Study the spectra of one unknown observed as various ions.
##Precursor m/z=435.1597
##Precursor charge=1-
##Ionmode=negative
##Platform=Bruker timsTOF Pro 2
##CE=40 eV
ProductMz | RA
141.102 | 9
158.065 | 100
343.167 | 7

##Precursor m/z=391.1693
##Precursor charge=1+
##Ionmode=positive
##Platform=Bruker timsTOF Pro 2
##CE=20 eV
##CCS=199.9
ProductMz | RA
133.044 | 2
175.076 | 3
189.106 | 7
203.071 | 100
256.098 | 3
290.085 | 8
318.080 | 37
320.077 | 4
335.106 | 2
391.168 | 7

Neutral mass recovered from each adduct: 390.1615 from 435.1597 as [M+HCOO]-, 390.1620 from 391.1693 as [M+H]+.
{"formula": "C20H26N2O4S", "fragments": "from the [M+HCOO]- precursor, 343.167 C19H23N2O4-, 158.065 C7H12NOS-, 141.102 C7H13N2O-", "smiles": "CC(C)(C)NC(=O)C1CSCN1C(=O)C1CC1c1ccc2c(c1)OCCO2"}
